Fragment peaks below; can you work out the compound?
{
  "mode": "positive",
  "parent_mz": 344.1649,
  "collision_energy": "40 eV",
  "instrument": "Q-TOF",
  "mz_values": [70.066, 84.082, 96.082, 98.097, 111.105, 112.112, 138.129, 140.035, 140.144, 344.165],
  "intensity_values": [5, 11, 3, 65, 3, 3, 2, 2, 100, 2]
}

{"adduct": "[M+H]+", "formula": "C15H25N3O4S", "groups": "carboxylic acid, tertiary amine, sulfonamide, piperidine", "smiles": "CCCCN1CCC(NS(=O)(=O)c2cc(C(=O)O)n(C)c2)CC1"}
